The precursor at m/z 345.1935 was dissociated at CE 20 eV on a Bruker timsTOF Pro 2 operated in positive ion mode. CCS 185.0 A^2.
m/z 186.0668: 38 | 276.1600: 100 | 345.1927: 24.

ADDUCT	[M+H]+
CANDIDATE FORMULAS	C12H26F2N4O5 (-2.6 ppm), C9H26FN8O3P (+3.7 ppm), C18H24N4O3 (+4.0 ppm), C15H25F5N2O (-7.2 ppm), C18H27ClF2N2 (+9.1 ppm); 42 CHNOPSFCl formulas within 10 ppm
FORMULA	C18H24N4O3
SMILES	COCC1CN(C(=O)c2ccccc2Cn2cncn2)CC(C)(C)O1
